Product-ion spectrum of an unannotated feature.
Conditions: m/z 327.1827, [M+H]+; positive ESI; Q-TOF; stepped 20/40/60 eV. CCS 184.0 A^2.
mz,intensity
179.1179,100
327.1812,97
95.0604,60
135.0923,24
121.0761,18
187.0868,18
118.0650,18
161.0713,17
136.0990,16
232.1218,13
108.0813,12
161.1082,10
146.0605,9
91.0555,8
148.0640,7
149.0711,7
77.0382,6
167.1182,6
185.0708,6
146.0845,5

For [M+H]+ the neutral molecule weighs 327.1827 - 1.0073 = 326.1754.
Mass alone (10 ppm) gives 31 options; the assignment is C18H22N4O2, error +3.5 ppm, RDBE 10.
Top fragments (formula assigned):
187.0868 C11H11N2O+, loss of C7H12N2O
179.1179 C10H15N2O+, loss of C8H8N2O
135.0923 C8H11N2+, loss of C10H12N2O2
121.0761 C7H9N2+, loss of C11H14N2O2
95.0604 C5H7N2+, loss of C13H16N2O2
Assign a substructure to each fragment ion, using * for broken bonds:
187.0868 *CC(*)CNc1ccc2nc(C)oc2c1
179.1179 *CC1CCCOC1c1ccnn1C
95.0604 *C(*)c1ccnn1C
Structure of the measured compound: 2-methyl-N-{[(2R,3S)-2-(1-methyl-1H-pyrazol-5-yl)oxan-3-yl]methyl}-1,3-benzoxazol-6-amine, C18H22N4O2, Cc1nc2ccc(NCC3CCCOC3c3ccnn3C)cc2o1.
